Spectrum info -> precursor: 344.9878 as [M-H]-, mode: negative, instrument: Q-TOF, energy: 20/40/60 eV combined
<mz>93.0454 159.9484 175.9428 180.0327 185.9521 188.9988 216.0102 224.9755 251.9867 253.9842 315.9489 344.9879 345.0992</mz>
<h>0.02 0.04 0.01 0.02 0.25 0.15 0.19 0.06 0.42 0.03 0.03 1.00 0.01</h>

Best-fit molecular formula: C13H12Cl2N2O3S. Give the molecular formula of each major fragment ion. 251.9867 C11H7ClNO2S-, 159.9484 C6H2Cl2O-. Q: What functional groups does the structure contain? sulfonamide; benzene ring; pyridine; aryl chloride. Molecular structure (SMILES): CCOc1cc(Cl)c(S(=O)(=O)Nc2cccnc2)cc1Cl.
